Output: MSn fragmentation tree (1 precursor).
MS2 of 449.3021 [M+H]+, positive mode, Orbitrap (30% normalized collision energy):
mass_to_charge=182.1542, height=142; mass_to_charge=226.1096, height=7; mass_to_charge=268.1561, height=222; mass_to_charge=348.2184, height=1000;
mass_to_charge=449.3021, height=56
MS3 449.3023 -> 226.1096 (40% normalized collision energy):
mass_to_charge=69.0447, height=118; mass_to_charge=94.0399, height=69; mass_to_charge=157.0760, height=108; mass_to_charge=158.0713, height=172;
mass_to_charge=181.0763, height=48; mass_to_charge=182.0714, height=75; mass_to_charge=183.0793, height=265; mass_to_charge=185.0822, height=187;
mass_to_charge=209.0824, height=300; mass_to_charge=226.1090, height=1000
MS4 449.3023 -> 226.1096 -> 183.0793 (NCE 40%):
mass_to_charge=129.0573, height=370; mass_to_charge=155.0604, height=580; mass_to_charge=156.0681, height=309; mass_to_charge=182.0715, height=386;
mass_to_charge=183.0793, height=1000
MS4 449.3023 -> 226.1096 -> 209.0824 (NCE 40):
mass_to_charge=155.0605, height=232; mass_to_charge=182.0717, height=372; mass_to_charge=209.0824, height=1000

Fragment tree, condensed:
C26H37N6O+ -(C14H25NO)-> C12H12N5+ -(CH3N2)-> C11H9N3+
C26H37N6O+ -(C14H25NO)-> C12H12N5+ -(H3N)-> C12H9N4+
1. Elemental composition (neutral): C26H36N6O
2. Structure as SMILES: CC(C)c1c2cc(-c3ccnc(NC4CCC(NC5CCOCC5)CC4)n3)ccc2nn1C
